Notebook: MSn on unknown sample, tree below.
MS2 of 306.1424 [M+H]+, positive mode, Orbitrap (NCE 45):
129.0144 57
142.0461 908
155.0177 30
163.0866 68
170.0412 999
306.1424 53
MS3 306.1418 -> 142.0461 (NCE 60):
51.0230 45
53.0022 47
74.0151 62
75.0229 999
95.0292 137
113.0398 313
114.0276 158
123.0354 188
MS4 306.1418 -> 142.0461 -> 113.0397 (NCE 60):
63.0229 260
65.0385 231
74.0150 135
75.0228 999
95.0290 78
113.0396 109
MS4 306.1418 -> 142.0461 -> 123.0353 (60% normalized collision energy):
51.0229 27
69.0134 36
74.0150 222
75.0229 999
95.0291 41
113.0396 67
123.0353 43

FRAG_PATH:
C16H18F2N3O+ -(C9H12N2O)-> C7H6F2N+
Give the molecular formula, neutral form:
C16H17F2N3O
Report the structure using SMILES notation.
CN(C(=O)c1c2c(nn1C)CCCC2)c1cc(F)ccc1F
